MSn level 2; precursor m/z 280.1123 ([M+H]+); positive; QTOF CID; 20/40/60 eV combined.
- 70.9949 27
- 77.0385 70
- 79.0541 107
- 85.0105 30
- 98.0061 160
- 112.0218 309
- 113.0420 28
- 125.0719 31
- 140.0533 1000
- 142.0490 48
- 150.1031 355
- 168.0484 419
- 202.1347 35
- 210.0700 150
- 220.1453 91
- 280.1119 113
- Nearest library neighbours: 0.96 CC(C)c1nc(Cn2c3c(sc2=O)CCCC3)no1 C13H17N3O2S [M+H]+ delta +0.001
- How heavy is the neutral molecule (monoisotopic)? 279.1041
- What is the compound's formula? C13H17N3O2S
- Label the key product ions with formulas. 210.0700 C9H12N3OS+; 168.0484 C8H10NOS+; 140.0533 C7H10NS+; 125.0719 C6H9N2O+; 112.0218 C5H6NS+; 98.0061 C4H4NS+
- Give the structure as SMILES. CCCc1nc(Cn2c3c(sc2=O)CCCC3)no1
- Known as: 3-[(5-propyl-1,2,4-oxadiazol-3-yl)methyl]-2,3,4,5,6,7-hexahydro-1,3-benzothiazol-2-one
